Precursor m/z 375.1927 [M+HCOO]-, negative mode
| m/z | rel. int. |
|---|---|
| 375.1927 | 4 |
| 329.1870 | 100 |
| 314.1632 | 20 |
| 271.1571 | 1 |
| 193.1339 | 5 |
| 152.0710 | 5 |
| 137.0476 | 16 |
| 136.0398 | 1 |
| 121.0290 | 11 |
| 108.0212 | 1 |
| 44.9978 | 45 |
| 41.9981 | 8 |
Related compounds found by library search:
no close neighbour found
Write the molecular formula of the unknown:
C19H26N2O3
Which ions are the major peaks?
329.1870 C19H25N2O3-, 314.1632 C18H22N2O3-, 137.0476 C7H7NO2-, 121.0290 C7H5O2-, 41.9981 CNO-
What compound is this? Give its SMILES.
COc1ccc(CNC(=O)NC23CC4CC(CC(C4)C2)C3)cc1O
MS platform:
Orbitrap ID-X
Which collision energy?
merged NCE 15/20/60
